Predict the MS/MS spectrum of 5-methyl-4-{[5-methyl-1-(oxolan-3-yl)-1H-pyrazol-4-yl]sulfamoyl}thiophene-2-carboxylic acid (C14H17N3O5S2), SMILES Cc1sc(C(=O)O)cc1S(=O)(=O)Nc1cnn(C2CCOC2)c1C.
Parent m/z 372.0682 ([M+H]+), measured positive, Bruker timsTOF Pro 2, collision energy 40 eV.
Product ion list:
+++, >30%: 96.056 [C4H6N3+] 136.087 [C7H10N3+] 137.095 167.105 188.968 [C6H5O3S2+] 284.016 [C10H10N3O3S2+]
++, 5-30%: 97.064 302.026 [C10H12N3O4S2+]
Ion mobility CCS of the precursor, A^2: 179.5
